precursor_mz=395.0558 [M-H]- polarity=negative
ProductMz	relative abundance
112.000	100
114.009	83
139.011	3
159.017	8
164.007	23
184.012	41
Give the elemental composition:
C14H16ClF3N4O2S
RDBE:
7
Putative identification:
N-{[8-chloro-6-(trifluoromethyl)-[1,2,4]triazolo[4,3-a]pyridin-3-yl]methyl}-2-cyclobutylethane-1-sulfonamide
Structural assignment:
O=S(=O)(CCC1CCC1)NCc1nnc2c(Cl)cc(C(F)(F)F)cn12
Instrument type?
Bruker timsTOF Pro 2
Collision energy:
60 eV
Collision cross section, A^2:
184.8
